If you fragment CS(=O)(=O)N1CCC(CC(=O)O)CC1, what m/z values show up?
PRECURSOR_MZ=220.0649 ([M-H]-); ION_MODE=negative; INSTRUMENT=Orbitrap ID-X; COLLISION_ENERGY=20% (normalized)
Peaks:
abundant (above 30% of base peak) | 220.0641,176.0744,142.0867
less abundant (5-30%) | 93.9963,78.9855
